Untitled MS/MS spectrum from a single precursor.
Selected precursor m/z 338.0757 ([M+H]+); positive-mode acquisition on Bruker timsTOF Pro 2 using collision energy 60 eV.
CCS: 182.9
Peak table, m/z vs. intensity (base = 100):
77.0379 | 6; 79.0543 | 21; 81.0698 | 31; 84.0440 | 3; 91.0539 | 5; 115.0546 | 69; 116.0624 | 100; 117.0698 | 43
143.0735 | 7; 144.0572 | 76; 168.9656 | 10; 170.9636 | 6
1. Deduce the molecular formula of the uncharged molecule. C16H20BrNO2
2. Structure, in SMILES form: O=C(NC1CCC(O)CC1)C1CC1c1ccc(Br)cc1
3. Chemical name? 2-(4-bromophenyl)-N-(4-hydroxycyclohexyl)cyclopropane-1-carboxamide
